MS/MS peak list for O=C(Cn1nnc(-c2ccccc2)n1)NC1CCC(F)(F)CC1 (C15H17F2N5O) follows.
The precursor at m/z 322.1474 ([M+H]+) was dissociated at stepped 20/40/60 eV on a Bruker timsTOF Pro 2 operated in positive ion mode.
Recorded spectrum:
major (over 30%): 322.148 [C15H18F2N5O+]
moderate (5 to 30%): 97.046 99.061 [C6H8F+] 104.050 128.088 [C7H11FN+] 134.078 [C6H10F2N+] 156.083 [C8H11FNO+] 176.088 [C8H12F2NO+] 279.131
minor (up to 5%): 77.039 79.055 94.066 114.072 [C6H9FN+] 148.092 [C7H12F2N+] 274.136
CCS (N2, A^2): 182.7
